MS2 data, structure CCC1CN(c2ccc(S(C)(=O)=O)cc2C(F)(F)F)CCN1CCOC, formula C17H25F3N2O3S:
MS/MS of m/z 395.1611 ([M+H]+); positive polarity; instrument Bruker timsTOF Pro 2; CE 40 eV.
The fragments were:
70.0655 34 C4H8N+
102.0916 100 C5H12NO+
130.1229 19 C7H16NO+
246.0399 31 C10H10F2NO2S+
250.0146 15 C9H7F3NO2S+
266.0463 14 C10H11F3NO2S+
278.0461 35 C11H11F3NO2S+
319.0727 12 C13H14F3N2O2S+
320.0863 9
334.0958 59 C14H17F3N2O2S+
363.1346 27 C16H22F3N2O2S+
395.1621 56 C17H26F3N2O3S+
CCS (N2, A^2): 193.3
